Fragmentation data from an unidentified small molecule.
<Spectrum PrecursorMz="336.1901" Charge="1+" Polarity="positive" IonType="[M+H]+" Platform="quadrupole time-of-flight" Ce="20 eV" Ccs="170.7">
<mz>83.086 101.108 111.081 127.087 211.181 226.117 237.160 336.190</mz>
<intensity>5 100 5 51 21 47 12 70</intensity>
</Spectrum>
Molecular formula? C15H24F3N3O2
Structural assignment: O=C(CC1CCCC1)N1CCCN(C(=O)NCC(F)(F)F)CC1
